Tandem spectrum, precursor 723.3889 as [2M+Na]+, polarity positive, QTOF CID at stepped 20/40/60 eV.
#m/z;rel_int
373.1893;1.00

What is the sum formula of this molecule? C22H26N2O2
Identify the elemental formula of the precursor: C44H52N4NaO4+
